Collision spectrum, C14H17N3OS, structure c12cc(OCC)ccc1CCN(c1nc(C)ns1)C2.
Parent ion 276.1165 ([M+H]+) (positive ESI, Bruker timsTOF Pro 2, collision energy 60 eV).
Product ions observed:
strong (>30%): 146.060 [C9H8NO+] 133.059 130.066 [C9H8N+] 128.029 [C4H6N3S+] 121.066 [C8H9O+] 120.058 107.050 [C7H7O+] 105.070 [C8H9+] 103.055 [C8H7+] 91.055 [C7H7+] 87.001 [C2H3N2S+] 77.039 [C6H5+] 74.006
medium (5-30%): 158.061 [C10H8NO+] 151.022 145.077 133.011 131.049 [C9H7O+] 118.066 [C8H8N+] 79.055 [C6H7+]
CCS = 167.3
